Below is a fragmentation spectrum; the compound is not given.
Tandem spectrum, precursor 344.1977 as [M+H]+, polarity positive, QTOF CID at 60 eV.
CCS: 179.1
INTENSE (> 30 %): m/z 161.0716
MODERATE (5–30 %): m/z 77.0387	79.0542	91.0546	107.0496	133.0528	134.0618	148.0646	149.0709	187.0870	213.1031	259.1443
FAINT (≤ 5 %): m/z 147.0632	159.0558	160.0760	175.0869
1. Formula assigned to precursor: C19H26N3O3+
2. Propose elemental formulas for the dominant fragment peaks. 161.0716 C9H9N2O+, 148.0646 C8H8N2O+, 107.0496 C7H7O+, 91.0546 C7H7+, 77.0387 C6H5+
3. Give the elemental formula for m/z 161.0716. C9H9N2O+
4. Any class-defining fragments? 77.0387 = phenyl
5. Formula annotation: C19H25N3O3
6. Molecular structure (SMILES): Cc1cccc2nc(N3CCC(CC4OCCC4C(N)=O)CC3)oc12
